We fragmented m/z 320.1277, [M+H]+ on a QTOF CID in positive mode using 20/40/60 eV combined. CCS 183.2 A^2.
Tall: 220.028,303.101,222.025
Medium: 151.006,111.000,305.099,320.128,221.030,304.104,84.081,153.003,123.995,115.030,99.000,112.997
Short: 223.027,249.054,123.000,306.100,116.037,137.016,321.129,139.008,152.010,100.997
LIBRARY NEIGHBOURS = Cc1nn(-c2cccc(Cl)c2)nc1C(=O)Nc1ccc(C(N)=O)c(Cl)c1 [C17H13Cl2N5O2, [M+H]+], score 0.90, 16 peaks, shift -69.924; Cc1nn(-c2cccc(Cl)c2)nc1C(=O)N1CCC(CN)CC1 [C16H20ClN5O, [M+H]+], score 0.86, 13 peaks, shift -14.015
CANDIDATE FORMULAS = C15H18ClN5O (+1.4 ppm), C10H18FN7O2S (-7.0 ppm), C12H18FN3O6 (+7.7 ppm); 51 CHNOPSFCl formulas within 10 ppm
FORMULA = C15H18ClN5O
PRECURSOR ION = C15H19ClN5O+
SMILES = Cc1nn(-c2cccc(Cl)c2)nc1C(=O)N1CCCC(N)C1
